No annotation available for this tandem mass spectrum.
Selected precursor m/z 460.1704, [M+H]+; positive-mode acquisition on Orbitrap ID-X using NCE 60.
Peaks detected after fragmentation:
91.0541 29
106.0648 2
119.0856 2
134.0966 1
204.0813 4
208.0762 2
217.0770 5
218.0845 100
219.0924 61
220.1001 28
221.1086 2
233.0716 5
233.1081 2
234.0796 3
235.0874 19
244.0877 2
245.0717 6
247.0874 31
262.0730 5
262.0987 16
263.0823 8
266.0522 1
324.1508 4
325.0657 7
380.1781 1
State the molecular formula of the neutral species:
C26H25N3O3S
2D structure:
CCC(NC(=O)c1c(NS(C)(=O)=O)c(-c2ccccc2)nc2ccccc12)c1ccccc1
State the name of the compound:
Pavinetant
